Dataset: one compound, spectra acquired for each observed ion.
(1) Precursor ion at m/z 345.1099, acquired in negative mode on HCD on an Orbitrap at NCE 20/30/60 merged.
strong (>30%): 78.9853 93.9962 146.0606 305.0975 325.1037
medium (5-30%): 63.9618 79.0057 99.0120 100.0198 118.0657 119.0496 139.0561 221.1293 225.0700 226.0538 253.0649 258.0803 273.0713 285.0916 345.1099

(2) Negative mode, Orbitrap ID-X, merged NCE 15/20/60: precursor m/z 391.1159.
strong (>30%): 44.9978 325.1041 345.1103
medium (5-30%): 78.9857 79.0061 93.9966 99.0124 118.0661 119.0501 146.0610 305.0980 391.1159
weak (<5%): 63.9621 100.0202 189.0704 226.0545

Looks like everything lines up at 346.1172 from 345.1099 as [M-H]-, 346.1177 from 391.1159 as [M+HCOO]- neutral.
Composition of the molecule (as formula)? C12H21F3N2O4S
Peak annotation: from the [M+HCOO]- precursor, 345.1103 C12H20F3N2O4S-; 325.1041 C12H19F2N2O4S-; 305.0980 C12H18FN2O4S-; 93.9966 CH4NO2S-; 78.9857 CH3O2S-
Give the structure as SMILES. COC1(CNC(=O)CCC(F)(F)F)CCN(S(C)(=O)=O)CC1
